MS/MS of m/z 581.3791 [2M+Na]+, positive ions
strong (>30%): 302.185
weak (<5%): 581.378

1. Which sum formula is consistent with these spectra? C15H25N3O2
2. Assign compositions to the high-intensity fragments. 302.185 C15H25N3NaO2+
3. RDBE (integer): 5
4. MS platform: Bruker timsTOF Pro 2
5. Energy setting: 20 eV
6. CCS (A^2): 244.8
